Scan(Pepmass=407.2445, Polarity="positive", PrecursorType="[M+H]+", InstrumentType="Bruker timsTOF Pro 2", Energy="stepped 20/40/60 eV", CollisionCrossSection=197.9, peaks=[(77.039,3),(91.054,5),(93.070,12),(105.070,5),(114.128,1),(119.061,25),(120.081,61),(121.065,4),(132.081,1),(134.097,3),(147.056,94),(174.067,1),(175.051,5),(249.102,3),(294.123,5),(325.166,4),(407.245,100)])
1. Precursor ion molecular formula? C24H31N4O2+
2. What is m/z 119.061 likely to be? C7H7N2+
3. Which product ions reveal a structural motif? 91.054 = benzyl/tropylium; 77.039 = phenyl
4. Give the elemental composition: C24H30N4O2
5. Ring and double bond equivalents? 12
6. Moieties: amide, tertiary amine, benzene ring, imidazole
7. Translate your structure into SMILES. CN(Cc1ccccc1CNC(=O)Cn1c(=O)[nH]c2ccccc21)C1CCCCC1
8. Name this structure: N-[(2-{[cyclohexyl(methyl)amino]methyl}phenyl)methyl]-2-(2-oxo-2,3-dihydro-1H-1,3-benzodiazol-1-yl)acetamide
